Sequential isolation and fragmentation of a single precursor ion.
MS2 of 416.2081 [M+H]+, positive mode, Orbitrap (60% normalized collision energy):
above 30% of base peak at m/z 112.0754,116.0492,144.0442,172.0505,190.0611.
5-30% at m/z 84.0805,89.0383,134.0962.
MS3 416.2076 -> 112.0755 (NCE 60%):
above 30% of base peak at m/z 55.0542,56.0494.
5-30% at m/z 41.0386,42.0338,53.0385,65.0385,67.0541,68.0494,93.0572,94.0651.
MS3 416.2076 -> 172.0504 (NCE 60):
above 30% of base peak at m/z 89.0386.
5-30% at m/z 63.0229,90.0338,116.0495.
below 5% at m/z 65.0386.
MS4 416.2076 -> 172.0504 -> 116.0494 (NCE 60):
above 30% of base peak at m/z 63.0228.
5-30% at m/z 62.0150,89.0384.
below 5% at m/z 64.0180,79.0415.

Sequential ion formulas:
C24H26N5O2+ -(C18H16N4O)-> C6H10NO+
C24H26N5O2+ -(C15H20N2O)-> C9H6N3O+ -(CN2O)-> C8H6N+
formula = C24H25N5O2
smiles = CC1Cc2ccccc2N1C(=O)C1CCN(C(=O)c2cc(-c3ccncc3)n[nH]2)CC1
name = 2-METHYL-1-{1-[5-(PYRIDIN-4-YL)-1H-PYRAZOLE-3-CARBONYL]PIPERIDINE-4-CARBONYL}-2,3-DIHYDRO-1H-INDOLE
